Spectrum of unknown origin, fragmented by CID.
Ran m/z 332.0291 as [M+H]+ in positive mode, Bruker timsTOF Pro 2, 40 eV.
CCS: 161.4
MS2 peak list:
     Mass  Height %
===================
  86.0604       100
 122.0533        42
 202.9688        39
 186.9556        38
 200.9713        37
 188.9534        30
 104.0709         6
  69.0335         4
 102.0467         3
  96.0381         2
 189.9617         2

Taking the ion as [M+H]+, the neutral mass is 332.0291 - 1.0073 = 331.0218 Da.
The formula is C13H15BrFNO3 (-0.3 ppm, RDBE 6).
Key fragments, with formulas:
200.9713 C8H7BrF+, loss of C5H9NO3
186.9556 C7H5BrF+, loss of C6H11NO3
122.0533 C8H7F+, loss of C5H9BrNO3
104.0709 C4H10NO2+, loss of C9H6BrFO
86.0604 C4H8NO+, loss of C9H8BrFO2
What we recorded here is 3-[3-(4-bromo-2-fluorophenyl)propanamido]-2-methylpropanoic acid, with formula C13H15BrFNO3 and SMILES C(CC(=O)NCC(C)C(=O)O)c1ccc(Br)cc1F.
